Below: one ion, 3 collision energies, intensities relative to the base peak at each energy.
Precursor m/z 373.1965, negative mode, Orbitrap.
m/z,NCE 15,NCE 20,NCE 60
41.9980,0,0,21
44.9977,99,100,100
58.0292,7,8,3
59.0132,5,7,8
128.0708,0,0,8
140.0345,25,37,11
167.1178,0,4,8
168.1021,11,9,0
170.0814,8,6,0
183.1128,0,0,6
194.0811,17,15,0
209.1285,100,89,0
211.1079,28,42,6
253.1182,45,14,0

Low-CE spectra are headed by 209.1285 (C11H17N2O2-); high-CE spectra are headed by 44.9977 (CHO2-).
adduct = [M+HCOO]-
fragments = 253.1182 C12H17N2O4-, 211.1079 C10H15N2O3-, 209.1285 C11H17N2O2-, 194.0811 C10H12NO3-, 168.1021 C9H14NO2-, 140.0345 C6H6NO3-, 44.9977 CHO2-, 41.9980 CNO-
formula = C16H28N2O5
smiles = CCCC(NC(=O)OC(C)(C)C)C(OC(C)=O)C(=O)NC1CC1
